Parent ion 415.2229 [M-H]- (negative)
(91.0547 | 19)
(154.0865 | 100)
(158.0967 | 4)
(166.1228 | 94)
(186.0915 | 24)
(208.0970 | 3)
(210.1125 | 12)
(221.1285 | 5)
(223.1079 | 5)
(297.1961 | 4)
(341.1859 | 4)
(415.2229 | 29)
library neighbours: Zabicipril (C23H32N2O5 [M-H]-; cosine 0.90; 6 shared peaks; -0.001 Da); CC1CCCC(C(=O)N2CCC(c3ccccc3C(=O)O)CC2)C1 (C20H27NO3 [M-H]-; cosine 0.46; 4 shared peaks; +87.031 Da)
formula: C23H32N2O5
class: Carboxylic acids and derivatives / Amino acids, peptides, and analogues
groups: carboxylic acid, ester, amide, secondary amine, benzene ring, pyrrolidine
smiles: CCOC(=O)C(CCc1ccccc1)NC(C)C(=O)N1C(C(=O)O)CC2CCCC21
name: Ramipril (Altace)
instrument: Orbitrap ID-X
collision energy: 30% (normalized)
